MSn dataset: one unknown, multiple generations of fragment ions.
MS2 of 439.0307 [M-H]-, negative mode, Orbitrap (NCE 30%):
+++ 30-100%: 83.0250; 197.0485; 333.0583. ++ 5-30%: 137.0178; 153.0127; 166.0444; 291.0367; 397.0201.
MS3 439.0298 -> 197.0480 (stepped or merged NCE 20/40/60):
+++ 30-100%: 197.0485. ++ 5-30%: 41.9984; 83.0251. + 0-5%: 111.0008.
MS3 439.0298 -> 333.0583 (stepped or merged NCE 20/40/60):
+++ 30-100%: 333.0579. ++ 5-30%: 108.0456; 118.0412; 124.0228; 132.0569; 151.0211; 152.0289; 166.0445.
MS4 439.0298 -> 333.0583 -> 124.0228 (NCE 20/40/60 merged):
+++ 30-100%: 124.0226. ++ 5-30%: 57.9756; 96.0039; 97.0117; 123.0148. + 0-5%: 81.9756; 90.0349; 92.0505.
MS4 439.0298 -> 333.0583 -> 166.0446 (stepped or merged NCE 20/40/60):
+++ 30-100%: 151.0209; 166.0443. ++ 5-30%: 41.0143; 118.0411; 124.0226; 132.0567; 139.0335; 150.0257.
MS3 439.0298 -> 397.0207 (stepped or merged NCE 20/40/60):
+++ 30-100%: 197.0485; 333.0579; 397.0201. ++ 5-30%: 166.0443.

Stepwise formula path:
C17H16ClN4O4S2- -(C8H6N2O3S2)-> C9H10ClN2O-
C17H16ClN4O4S2- -(C2H2O)-> C15H14ClN4O3S2-
formula	C17H17ClN4O4S2
smiles	Cc1nc(-c2cc(S(=O)(=O)NCC(=O)NCc3ccccc3Cl)c(C)s2)no1
name	N-[(2-CHLOROPHENYL)METHYL]-2-[2-METHYL-5-(5-METHYL-1,2,4-OXADIAZOL-3-YL)THIOPHENE-3-SULFONAMIDO]ACETAMIDE
